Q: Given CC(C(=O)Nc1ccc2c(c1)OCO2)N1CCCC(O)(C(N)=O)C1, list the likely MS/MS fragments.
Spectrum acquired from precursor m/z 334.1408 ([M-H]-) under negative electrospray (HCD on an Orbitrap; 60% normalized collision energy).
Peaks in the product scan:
```
41.998 [12] = CNO-
55.018 [22] = C3H3O-
65.998 [14] = C3NO-
95.013 [21] = C5H3O2-
106.029 [7] = C6H4NO-
107.037 [16] = C6H5NO-
108.045 [42] = C6H6NO-
118.029 [7] = C7H4NO-
134.024 [33] = C7H4NO2-
136.040 [100] = C7H6NO2-
152.035 [9] = C7H6NO3-
190.050 [7] = C10H8NO3-
```
